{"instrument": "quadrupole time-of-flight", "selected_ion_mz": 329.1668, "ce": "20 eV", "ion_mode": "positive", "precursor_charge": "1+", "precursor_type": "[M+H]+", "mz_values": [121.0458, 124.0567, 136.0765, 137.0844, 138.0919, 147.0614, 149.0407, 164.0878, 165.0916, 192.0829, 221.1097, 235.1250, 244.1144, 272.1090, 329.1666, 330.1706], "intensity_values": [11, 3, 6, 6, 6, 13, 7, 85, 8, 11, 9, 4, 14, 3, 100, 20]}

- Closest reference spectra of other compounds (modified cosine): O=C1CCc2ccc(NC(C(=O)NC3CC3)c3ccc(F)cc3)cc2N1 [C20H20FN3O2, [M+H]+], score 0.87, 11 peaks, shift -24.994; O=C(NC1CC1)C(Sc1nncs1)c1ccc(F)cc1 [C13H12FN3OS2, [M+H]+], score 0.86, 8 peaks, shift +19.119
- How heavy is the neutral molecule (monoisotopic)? 328.1587
- Proposed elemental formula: C19H21FN2O2
- Fragment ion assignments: 244.1144 C15H15FNO+; 192.0829 C11H11FNO+; 164.0878 C10H11FN+; 147.0614 C10H8F+; 121.0458 C8H6F+
- Which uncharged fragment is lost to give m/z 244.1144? C4H7NO
- Report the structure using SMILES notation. C1(NC(=O)C(c2ccc(F)cc2)N2CCCc3occc3C2)CC1
